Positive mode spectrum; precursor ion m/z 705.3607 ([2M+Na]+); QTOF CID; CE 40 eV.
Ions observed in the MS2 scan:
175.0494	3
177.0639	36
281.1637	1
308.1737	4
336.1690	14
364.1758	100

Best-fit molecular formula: C18H23N5O2. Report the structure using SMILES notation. Cc1ccccc1C1CCN(C(=O)c2cn(CC(=O)N(C)C)nn2)C1.
